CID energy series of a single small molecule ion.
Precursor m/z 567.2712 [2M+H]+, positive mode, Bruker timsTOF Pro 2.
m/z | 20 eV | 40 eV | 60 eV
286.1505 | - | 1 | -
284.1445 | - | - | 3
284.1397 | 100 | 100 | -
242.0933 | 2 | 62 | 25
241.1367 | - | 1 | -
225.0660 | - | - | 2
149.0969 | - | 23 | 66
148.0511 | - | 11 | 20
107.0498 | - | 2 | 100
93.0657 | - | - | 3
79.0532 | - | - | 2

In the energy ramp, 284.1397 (C16H18N3O2+) starts as the base peak and 107.0498 (C7H7O+) ends as it.
Fragments: 284.1397 C16H18N3O2+, 242.0933 C13H12N3O2+, 149.0969 C10H13O+, 148.0511 C7H6N3O+, 107.0498 C7H7O+
Formula: C16H17N3O2
Smiles: CC(C)Oc1cccc(Cn2nc3ccccn3c2=O)c1
Name: 2-{[3-(propan-2-yloxy)phenyl]methyl}-2H,3H-[1,2,4]triazolo[4,3-a]pyridin-3-one
